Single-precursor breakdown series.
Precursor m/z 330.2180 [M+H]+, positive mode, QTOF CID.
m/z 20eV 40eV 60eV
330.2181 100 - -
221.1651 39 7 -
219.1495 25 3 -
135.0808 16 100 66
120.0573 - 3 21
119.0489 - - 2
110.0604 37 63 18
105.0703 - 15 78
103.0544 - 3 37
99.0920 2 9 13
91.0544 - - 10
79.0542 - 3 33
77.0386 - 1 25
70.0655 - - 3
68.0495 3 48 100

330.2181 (C19H28N3O2+) is most intense at low collision energy but is overtaken by 68.0495 (C4H6N+) at high collision energy.
- Which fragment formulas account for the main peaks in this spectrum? 221.1651 C13H21N2O+; 219.1495 C13H19N2O+; 135.0808 C9H11O+; 110.0604 C6H8NO+; 105.0703 C8H9+; 103.0544 C8H7+; 99.0920 C5H11N2+; 79.0542 C6H7+
- Neutral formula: C19H27N3O2
- Which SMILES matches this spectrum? c1cc(OC)ccc1CCN1CCN(Cc2c(C)noc2C)CC1
- Chemical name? 1-[(3,5-dimethyl-1,2-oxazol-4-yl)methyl]-4-[2-(4-methoxyphenyl)ethyl]piperazine
